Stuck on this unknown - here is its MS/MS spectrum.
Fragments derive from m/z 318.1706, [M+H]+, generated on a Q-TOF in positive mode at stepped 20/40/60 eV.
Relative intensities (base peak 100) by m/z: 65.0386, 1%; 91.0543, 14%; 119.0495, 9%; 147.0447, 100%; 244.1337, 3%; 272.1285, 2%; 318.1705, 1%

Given [M+H]+, one obtains M = 318.1706 - 1.0073 = 317.1633 Da.
Candidate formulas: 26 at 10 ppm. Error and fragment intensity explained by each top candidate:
C11H23N7O2S -0.2 ppm, 23%
C9H25FN5O4P +1.6 ppm, 81%
C18H23NO4 +1.9 ppm, 100%
C16H20FN5O -5.9 ppm, 100%
C9H22F3N7S +7.5 ppm, 86%
Tie-break: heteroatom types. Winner C18H23NO4 (+1.9 ppm, RDBE 8); runner-up C16H20FN5O needs more element kinds.
Which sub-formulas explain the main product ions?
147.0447 C9H7O2+, loss of C9H17NO2
119.0495 C8H7O+, loss of C10H17NO3
91.0543 C7H7+, loss of C11H17NO4; benzyl/tropylium
Substructures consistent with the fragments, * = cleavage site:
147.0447 *C(=O)c1ccc2c(c1)CCO2
119.0495 *c1ccc2c(c1)CCO2
ID: CCOC(=O)C1(NC(=O)c2ccc3c(c2)CCO3)CCCCC1  FORMULA: C18H23NO4
